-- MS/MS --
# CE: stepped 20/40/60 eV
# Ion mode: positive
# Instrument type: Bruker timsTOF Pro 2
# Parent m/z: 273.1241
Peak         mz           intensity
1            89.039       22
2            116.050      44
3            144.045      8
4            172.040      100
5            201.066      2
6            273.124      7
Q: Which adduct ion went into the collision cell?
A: [M+H]+
Q: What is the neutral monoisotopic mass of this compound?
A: 272.1161
Q: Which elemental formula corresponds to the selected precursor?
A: C15H17N2O3+
Q: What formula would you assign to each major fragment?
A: 172.040 C10H6NO2+; 144.045 C9H6NO+; 116.050 C8H6N+
Q: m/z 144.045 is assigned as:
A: C9H6NO+
Q: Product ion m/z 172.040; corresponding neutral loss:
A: C5H11NO
Q: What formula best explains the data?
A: C15H16N2O3
Q: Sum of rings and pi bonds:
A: 9
Q: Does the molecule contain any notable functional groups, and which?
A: amide; phenol; methoxy; benzene ring; pyridine
Q: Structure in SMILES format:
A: c1cc(C(=O)N2CCC2COC)c2nc(O)ccc2c1
